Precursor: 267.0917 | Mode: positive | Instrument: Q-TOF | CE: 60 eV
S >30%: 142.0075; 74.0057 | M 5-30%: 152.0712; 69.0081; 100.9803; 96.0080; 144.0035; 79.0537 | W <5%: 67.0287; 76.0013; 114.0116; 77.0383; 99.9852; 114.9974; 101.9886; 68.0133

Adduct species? [M+H]+. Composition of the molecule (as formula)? C11H14N4O2S. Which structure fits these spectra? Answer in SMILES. Cc1nsc(NC(=O)c2cc(C(C)(C)C)on2)n1.
